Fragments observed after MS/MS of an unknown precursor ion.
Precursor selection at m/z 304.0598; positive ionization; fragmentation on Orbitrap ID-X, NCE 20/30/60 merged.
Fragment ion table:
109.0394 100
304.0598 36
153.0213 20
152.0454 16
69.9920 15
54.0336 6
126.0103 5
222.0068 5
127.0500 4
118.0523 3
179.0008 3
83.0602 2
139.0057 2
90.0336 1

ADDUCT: [M+H]+
FORMULA: C13H10ClN5O2
SMILES: Cn1nccc1C(=O)Nc1nnc(-c2ccccc2Cl)o1
